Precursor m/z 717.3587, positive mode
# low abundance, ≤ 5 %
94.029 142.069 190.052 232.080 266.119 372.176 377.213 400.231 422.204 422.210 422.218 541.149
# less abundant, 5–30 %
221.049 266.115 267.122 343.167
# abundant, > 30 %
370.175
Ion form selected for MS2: [2M+Na]+
Anyone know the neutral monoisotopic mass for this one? 347.1845
What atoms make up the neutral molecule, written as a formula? C18H25N3O4
Give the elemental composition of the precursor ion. C36H50N6NaO8+
Peak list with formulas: 266.115 C15H17NNaO2+
Structural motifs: amide, alcohol, pyridine, piperidine
Any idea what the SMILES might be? NC(=O)C1(O)CCN(C(=O)c2ccnc(OC3CCCCC3)c2)CC1
MS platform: Bruker timsTOF Pro 2
Energy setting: 60 eV
CCS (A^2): 267.7
